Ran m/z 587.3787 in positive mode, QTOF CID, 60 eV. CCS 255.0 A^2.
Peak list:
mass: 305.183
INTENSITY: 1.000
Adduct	[2M+Na]+
Formula	C15H26N2O3
Precursor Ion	C30H52N4NaO6+
Fragments	305.183 C15H26N2NaO3+
Smiles	CC1CCC(C(N)=O)CN1C(=O)COC1CCCCC1
